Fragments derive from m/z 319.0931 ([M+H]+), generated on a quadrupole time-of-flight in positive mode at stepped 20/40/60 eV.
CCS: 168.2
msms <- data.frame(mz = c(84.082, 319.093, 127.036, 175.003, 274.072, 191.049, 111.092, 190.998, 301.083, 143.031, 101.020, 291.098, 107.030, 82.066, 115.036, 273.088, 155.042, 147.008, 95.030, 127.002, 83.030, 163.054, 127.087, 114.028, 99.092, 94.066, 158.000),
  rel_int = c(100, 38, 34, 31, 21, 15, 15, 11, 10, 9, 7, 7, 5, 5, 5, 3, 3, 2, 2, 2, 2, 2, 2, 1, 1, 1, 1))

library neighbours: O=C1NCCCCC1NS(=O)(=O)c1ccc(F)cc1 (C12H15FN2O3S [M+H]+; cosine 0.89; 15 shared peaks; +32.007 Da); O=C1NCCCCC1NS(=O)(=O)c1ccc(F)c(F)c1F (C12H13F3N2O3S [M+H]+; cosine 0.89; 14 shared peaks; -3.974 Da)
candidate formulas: C16H18N2OS2 (-0.7 ppm), C13H16F2N2O3S (+2.7 ppm), C16H12F6 (+4.7 ppm), C14H9F3N6 (+5.5 ppm), C15H23ClOS2 (-6.5 ppm); 72 CHNOPSFCl formulas within 10 ppm
formula: C13H16F2N2O3S
name: 2,5-difluoro-4-methyl-N-(2-oxoazepan-3-yl)benzene-1-sulfonamide
smiles: Cc1cc(F)c(S(=O)(=O)NC2CCCCNC2=O)cc1F
